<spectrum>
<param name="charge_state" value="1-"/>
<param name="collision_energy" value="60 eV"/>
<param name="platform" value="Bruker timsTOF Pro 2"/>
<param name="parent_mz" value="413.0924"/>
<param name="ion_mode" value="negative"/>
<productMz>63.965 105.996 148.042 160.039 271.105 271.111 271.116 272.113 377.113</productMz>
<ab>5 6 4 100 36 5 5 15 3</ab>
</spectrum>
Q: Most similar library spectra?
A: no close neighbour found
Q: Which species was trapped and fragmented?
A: [M+Cl]-
Q: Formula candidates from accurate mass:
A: C16H21F3N2O3S (+1.3 ppm), C16H24FO7P (-3.6 ppm), C15H29Cl2FO3S (+8.3 ppm), C20H24Cl2N2O (-9.4 ppm); 138 CHNOPSFCl formulas within 10 ppm
Q: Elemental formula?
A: C16H21F3N2O3S
Q: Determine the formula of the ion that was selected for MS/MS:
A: C16H21ClF3N2O3S-
Q: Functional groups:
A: amide; sulfonamide; benzene ring; piperidine; trifluoromethyl
Q: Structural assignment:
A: CCCS(=O)(=O)N1CCCC(C(=O)Nc2cccc(C(F)(F)F)c2)C1
Q: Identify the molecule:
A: 1-(propane-1-sulfonyl)-N-[3-(trifluoromethyl)phenyl]piperidine-3-carboxamide
